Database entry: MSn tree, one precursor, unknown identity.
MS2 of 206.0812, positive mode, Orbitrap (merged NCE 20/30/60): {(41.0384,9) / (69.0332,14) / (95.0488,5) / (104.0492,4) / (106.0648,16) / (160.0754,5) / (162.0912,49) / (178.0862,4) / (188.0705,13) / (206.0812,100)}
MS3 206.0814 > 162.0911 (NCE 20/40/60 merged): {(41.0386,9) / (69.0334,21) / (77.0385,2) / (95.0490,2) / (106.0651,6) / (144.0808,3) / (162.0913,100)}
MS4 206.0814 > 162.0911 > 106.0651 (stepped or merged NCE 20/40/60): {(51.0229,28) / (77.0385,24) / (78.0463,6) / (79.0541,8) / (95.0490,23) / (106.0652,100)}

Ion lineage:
C11H12NO3+ -(CO2)-> C10H12NO+ -(C3H4O)-> C7H8N+
1. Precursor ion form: [M+H]+
2. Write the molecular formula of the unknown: C11H11NO3
3. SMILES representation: O=C(O)c1ccc(N2CCCC2=O)cc1
